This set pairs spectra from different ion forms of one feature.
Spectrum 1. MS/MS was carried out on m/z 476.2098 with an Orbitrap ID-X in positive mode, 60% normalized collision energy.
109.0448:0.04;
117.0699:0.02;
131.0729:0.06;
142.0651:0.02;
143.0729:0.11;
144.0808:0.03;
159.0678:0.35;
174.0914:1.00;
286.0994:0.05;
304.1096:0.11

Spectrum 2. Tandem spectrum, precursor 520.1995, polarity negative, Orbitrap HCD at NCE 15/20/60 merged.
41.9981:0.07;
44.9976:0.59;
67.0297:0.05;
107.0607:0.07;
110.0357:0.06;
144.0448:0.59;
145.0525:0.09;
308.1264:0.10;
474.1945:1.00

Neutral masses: 475.2025 from 476.2098 as [M+H]+; 475.2013 from 520.1995 as [M+HCOO]-.
Chemical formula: C26H26FN5O3
Top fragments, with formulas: from the [M+H]+ precursor, 286.0994 C15H13FN3O2+, 174.0914 C11H12NO+, 144.0808 C10H10N+, 109.0448 C7H6F+
Which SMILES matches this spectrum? COc1ccc2[nH]cc(CCNC(=O)c3cc4n(n3)CCCN(Cc3ccc(F)cc3)C4=O)c2c1
